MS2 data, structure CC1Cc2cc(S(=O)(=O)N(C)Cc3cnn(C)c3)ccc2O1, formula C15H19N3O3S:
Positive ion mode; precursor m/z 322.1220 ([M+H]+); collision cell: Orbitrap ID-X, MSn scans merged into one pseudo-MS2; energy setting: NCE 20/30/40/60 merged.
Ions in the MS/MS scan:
51.023 8
53.039 5
65.039 4
77.039 9
79.054 49
91.054 4
95.049 47
95.060 29
103.054 29
105.045 7
105.070 23
110.071 4
124.087 28
133.065 31
149.060 47
151.075 17
161.071 72
197.027 100
240.069 15
322.122 35
